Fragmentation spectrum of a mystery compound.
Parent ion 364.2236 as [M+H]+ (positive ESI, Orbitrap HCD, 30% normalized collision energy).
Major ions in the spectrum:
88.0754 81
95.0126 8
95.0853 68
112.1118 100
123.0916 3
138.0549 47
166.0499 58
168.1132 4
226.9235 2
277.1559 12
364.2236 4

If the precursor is [M+H]+, then M = 364.2236 - 1.0073 = 363.2163 Da.
We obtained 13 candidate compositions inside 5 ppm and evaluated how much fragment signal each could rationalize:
C12H29N9O2S -0.5 ppm, 84%
C19H29N3O4 +1.4 ppm, 96%
C17H31F2N3OS +2.0 ppm, 82%
C14H30ClN7O2 +3.8 ppm, 85%
C13H30N7O3P +4.3 ppm, 81%
The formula C19H29N3O4 best accounts for the observed fragments, at +1.4 ppm and RDBE 7.
Taking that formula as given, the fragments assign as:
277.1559 C15H21N2O3+, loss of morpholine (C4H9NO)
166.0499 C8H8NO3+, loss of C11H22N2O
138.0549 C7H8NO2+, loss of C12H22N2O2
112.1118 C7H14N+, loss of C12H16N2O4
95.0853 C7H11+, loss of C12H19N3O4
95.0126 C5H3O2+, loss of C14H27N3O2
88.0754 C4H10NO+, loss of C15H20N2O3
With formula C19H29N3O4, the structure that explains the spectrum is CC(NC(=O)c1ccoc1)C(=O)NCC1(N2CCOCC2)CCCCC1.
